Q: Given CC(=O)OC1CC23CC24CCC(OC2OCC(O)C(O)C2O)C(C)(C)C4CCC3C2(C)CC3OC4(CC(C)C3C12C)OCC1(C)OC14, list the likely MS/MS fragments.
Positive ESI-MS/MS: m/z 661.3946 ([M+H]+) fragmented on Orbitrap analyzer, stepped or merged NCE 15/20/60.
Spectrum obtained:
73.0281, 34 | 93.0698, 24 | 95.0854, 33 | 105.0696, 28 | 119.0855, 33 | 433.3107, 51 | 451.3217, 100 | 469.3318, 30
